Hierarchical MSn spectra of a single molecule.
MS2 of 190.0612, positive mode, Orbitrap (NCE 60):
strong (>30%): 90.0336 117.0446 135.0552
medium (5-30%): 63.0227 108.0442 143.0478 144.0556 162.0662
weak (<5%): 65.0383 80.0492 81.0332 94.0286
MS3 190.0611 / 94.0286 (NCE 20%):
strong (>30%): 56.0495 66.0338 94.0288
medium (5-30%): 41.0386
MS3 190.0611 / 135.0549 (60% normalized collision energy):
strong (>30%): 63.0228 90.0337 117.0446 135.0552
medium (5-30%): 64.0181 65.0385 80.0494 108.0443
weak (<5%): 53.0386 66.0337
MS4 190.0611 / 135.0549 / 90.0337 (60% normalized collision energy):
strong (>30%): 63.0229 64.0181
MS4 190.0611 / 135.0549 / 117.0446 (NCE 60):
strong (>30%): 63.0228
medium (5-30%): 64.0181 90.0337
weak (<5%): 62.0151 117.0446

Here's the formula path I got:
C9H8N3O2+, minus C4H4N2O gives C5H4NO+
C9H8N3O2+, minus C2HNO gives C7H7N2O+, minus CH3NO gives C6H4N+
C9H8N3O2+, minus C2HNO gives C7H7N2O+, minus H2O gives C7H5N2+
Question: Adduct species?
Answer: [M+H]+
Question: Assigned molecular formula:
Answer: C9H7N3O2
Question: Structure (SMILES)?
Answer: O=C(O)c1cccc(-n2cccn2)n1
